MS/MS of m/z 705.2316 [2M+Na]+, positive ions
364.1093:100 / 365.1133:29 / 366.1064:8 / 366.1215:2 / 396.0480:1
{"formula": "C18H19N3O2S", "instrument": "Bruker timsTOF Pro 2", "collision_energy": "40 eV", "ccs": "247.6"}
